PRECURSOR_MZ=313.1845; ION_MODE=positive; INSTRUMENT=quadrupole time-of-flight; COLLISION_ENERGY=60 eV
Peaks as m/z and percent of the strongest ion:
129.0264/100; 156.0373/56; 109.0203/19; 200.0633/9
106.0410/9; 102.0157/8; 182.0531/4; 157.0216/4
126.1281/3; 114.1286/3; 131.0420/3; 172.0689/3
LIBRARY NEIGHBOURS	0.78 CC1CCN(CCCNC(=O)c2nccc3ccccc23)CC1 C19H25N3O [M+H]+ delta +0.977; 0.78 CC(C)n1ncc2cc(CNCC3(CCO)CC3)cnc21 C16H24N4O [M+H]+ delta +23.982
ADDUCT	[M+H]+
FORMULA	C15H22F2N4O
PRECURSOR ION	C15H23F2N4O+
FRAGMENTS	200.0633 C8H8F2N3O+; 156.0373 C6H4F2N3+; 129.0264 C5H3F2N2+
SMILES	CC1(C)CCCN(CCNC(=O)c2cc(C(F)F)ncn2)C1
